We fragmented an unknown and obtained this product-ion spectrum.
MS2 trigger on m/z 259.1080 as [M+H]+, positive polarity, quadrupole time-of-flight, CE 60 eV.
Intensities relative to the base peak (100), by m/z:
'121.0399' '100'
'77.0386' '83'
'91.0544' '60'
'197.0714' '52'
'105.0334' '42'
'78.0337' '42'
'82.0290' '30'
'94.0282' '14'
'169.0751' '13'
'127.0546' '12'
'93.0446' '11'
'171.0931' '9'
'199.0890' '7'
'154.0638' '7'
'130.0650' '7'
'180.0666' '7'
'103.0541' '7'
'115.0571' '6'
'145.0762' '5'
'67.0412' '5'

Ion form [M+H]+; neutral M computed as 259.1080 - 1.0073 = 258.1007.
Formula: C14H14N2O3, +1.1 ppm, RDBE 9 (one of 25 candidates at 10 ppm).
MS2 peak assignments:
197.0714 C12H9N2O+, loss of C2H6O2
121.0399 C6H5N2O+, loss of C8H10O2
105.0334 C7H5O+, loss of C7H10N2O2
94.0282 C5H4NO+, loss of C9H11NO2
91.0544 C7H7+, loss of C7H8N2O3; benzyl/tropylium
78.0337 C5H4N+, loss of C9H11NO3
77.0386 C6H5+, loss of C8H10N2O3; phenyl
Candidate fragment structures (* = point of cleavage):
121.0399 *C(=O)Nc1cnccc1*
105.0334 *OC(*)c1ccccc1
94.0282 *c1cnccc1O
91.0544 *C(*)c1ccccc1
Hence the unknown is COC(C(=O)Nc1cnccc1O)c1ccccc1, corresponding to C14H14N2O3.
WARNING: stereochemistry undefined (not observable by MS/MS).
